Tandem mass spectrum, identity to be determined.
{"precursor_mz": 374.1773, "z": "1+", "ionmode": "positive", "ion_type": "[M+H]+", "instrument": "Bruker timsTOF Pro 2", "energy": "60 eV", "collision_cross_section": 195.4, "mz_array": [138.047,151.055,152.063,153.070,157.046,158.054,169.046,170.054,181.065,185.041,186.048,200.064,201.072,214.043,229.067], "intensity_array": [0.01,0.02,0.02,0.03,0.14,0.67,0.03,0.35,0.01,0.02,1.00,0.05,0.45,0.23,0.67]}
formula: C21H24FNO4
smiles: COc1ccc(-c2ccc(C(=O)NCC(O)C3CCOCC3)c(F)c2)cc1
